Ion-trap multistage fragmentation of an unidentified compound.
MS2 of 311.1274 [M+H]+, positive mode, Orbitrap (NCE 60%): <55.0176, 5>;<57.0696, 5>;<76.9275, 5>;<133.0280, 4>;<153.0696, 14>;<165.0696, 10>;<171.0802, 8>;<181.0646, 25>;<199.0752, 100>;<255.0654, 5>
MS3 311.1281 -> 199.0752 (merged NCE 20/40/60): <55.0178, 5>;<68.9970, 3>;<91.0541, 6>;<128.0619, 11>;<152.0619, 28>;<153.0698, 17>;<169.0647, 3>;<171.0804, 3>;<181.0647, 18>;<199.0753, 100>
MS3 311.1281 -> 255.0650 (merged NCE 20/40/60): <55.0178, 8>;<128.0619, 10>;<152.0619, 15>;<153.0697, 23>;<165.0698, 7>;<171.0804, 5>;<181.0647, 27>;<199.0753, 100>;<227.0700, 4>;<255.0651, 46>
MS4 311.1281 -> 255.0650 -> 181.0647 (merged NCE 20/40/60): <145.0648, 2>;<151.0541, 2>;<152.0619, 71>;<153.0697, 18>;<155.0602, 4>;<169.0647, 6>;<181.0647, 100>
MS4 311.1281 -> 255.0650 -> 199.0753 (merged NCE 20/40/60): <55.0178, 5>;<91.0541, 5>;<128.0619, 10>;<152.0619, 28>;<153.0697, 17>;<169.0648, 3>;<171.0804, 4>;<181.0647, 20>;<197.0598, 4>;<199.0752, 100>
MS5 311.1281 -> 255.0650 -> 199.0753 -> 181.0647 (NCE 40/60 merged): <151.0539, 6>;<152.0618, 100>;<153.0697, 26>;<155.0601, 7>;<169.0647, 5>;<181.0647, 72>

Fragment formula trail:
C19H19O4+ -(C4H8)-> C15H11O4+ -(C2O2)-> C13H11O2+ -(H2O)-> C13H9O+
FORMULA	C19H18O4
SMILES	CCCCOc1ccc(-c2cc3ccc(O)cc3oc2=O)cc1
